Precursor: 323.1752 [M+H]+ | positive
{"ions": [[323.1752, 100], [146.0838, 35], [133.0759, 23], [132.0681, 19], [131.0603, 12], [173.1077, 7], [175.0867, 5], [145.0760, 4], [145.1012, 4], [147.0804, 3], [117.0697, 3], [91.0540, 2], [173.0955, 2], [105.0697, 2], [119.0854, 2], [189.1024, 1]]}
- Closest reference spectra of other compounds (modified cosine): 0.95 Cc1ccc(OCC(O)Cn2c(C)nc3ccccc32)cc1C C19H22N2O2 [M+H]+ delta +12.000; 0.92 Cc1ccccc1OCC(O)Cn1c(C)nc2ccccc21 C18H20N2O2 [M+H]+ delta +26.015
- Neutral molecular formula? C20H22N2O2
- Peak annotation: 173.1077 C11H13N2+; 146.0838 C9H10N2+; 133.0759 C8H9N2+; 132.0681 C8H8N2+; 131.0603 C8H7N2+
- Enter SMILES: Cc1nc2ccccc2n1CC(O)COc1ccc2c(c1)CCC2
- Instrument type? Orbitrap ID-X
- Which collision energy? NCE 20/45/60 merged
